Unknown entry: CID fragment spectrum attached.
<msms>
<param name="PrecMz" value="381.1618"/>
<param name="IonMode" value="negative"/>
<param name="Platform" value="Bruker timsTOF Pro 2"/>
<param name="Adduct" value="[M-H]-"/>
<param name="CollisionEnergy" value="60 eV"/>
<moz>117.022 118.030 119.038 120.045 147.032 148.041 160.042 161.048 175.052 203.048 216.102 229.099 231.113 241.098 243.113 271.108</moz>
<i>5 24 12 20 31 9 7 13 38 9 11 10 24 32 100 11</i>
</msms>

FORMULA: C22H23FN2O3
SMILES: O=C1COc2cc(C(=O)N(CCc3ccc(F)cc3)C3CCCC3)ccc2N1
NAME: N-cyclopentyl-N-[2-(4-fluorophenyl)ethyl]-3-oxo-3,4-dihydro-2H-1,4-benzoxazine-7-carboxamide
